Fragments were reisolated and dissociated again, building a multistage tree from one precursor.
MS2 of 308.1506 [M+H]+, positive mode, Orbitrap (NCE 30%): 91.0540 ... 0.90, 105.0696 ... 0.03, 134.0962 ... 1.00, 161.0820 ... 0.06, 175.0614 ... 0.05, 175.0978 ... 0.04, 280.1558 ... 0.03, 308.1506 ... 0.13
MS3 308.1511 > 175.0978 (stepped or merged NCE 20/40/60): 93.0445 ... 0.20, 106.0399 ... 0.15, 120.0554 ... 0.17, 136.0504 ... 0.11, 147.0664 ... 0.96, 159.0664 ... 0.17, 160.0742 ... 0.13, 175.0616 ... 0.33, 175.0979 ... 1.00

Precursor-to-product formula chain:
C17H18N5O+ -(C8H7NO)-> C9H11N4+
Suggest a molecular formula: C17H17N5O. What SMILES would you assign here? O=C1CN(c2nccn3nccc23)CCN1Cc1ccccc1. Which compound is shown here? 1-benzyl-4-{pyrazolo[1,5-a]pyrazin-4-yl}piperazin-2-one.
